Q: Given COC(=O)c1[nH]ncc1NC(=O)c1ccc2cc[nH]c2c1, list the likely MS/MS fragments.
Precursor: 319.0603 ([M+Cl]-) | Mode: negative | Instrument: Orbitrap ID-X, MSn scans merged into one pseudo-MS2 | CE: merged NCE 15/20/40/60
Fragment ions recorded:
**Dominant (> 30 %)** 141.0457 [C9H5N2-]	225.0783 [C12H9N4O-]	251.0573 [C13H7N4O2-]	283.0832 [C14H11N4O3-]
**Intermediate (5–30 %)** 53.0031	79.0063	116.0505 [C8H6N-]	171.0567	195.0564	269.0672 [C13H9N4O3-]
**Minor (≤ 5 %)** 41.9984 [CNO-]	108.0205 [C4H2N3O-]	115.0429 [C8H5N-]	140.0466 [C5H6N3O2-]	169.0408
